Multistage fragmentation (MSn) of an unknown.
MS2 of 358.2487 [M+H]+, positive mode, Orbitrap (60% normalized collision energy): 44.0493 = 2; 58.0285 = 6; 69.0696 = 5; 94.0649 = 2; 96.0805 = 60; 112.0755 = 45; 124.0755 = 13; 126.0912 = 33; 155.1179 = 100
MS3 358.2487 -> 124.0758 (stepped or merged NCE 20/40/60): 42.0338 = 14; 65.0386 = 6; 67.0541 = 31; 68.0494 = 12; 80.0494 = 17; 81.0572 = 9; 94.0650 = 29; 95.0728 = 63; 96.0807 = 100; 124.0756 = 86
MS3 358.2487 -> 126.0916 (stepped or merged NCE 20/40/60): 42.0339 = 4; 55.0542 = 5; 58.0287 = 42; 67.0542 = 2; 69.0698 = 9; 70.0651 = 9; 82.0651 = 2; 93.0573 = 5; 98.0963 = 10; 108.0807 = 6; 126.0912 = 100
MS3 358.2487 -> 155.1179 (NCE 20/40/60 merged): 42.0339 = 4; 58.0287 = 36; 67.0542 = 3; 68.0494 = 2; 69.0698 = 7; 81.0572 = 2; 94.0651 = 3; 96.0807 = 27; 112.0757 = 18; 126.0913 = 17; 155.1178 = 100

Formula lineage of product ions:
C21H32N3O2+ -(C14H22N2O)-> C7H10NO+
C21H32N3O2+ -(C14H20N2O)-> C7H12NO+
C21H32N3O2+ -(C13H17NO)-> C8H15N2O+
1. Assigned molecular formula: C21H31N3O2
2. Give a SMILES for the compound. C1CC(C(=O)NC)CCN1CC(=O)N1CCC(Cc2ccccc2)CC1
